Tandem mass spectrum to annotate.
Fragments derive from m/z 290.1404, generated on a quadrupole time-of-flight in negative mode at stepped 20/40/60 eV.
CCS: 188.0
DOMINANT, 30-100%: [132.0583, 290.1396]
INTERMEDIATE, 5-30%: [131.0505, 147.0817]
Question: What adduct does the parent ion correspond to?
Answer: [M-H]-
Question: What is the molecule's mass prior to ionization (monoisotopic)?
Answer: 291.1471
Question: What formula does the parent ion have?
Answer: C16H20NO4-
Question: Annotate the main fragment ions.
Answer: 147.0817 C10H11O-; 132.0583 C9H8O-; 131.0505 C9H7O-
Question: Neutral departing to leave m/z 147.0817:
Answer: C6H9NO3
Question: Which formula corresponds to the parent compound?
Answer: C16H21NO4
Question: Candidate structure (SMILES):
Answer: N1(CCCC)C(=O)CC(C(=O)O)C1c1ccc(OC)cc1
